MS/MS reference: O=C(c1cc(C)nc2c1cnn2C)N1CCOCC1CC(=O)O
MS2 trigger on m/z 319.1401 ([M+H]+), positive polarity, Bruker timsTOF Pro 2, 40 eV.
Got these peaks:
319.141 154
259.119 24
217.108 65
192.078 92
189.114 26
176.082 195
174.067 812
162.101 30
161.095 47
148.087 416
146.072 999
119.061 49
105.045 147
Ion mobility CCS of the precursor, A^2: 174.0
